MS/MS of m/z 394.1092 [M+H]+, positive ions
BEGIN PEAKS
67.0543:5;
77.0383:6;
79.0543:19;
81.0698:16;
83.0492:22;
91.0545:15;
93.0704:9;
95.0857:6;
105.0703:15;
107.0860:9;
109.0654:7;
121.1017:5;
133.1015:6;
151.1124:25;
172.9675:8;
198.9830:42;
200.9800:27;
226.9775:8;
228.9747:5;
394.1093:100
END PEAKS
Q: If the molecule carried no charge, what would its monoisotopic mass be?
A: 393.1011
Q: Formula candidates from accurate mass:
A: C19H21Cl2N3O2 (+2.1 ppm), C13H23Cl2F2N3O4 (-3.7 ppm), C15H16F5N5S (-7.0 ppm); 153 CHNOPSFCl formulas within 10 ppm
Q: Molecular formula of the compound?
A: C19H21Cl2N3O2
Q: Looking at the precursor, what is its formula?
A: C19H22Cl2N3O2+
Q: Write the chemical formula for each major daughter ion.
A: 198.9830 C8H5Cl2N2+, 151.1124 C10H15O+, 83.0492 C5H7O+, 81.0698 C6H9+, 79.0543 C6H7+
Q: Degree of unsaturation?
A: 10
Q: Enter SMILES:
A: O=C(Cc1cn2cc(Cl)cc(Cl)c2n1)NC1C2CCOC2C12CCCC2
Q: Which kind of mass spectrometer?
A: Bruker timsTOF Pro 2
Q: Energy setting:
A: stepped 20/40/60 eV
Q: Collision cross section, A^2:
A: 196.6
